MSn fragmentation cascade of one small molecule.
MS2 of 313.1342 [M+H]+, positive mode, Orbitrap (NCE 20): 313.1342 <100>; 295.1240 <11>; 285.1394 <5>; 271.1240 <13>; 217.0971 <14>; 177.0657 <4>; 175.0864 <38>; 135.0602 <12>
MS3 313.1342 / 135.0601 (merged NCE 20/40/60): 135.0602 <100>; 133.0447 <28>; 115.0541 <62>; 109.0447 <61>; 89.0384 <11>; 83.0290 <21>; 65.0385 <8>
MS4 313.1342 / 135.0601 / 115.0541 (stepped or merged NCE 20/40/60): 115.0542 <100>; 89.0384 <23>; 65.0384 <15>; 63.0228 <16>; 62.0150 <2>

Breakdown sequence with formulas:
C18H18FN2O2+, minus C9H10N2O2 gives C9H8F+, minus FH gives C9H7+
formula	C18H17FN2O2
smiles	CC(=O)Nc1cccc(NC(=O)C2(c3ccc(F)cc3)CC2)c1
